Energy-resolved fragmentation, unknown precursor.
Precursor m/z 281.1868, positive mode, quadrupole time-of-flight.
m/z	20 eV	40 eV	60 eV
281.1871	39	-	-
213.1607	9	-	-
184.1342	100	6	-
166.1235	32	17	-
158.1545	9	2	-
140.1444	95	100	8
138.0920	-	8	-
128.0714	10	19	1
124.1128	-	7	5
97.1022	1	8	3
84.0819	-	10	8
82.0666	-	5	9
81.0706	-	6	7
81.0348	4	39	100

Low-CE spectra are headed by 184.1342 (C10H18NO2+); high-CE spectra are headed by 81.0348 (C5H5O+).
State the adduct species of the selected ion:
[M+H]+
Assigned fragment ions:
184.1342 C10H18NO2+, 166.1235 C10H16NO+, 140.1444 C9H18N+, 128.0714 C6H10NO2+, 81.0348 C5H5O+
What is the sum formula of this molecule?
C15H24N2O3
Candidate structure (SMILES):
CC(C)(C)C1CCN(C(=O)NCc2ccco2)CC1O
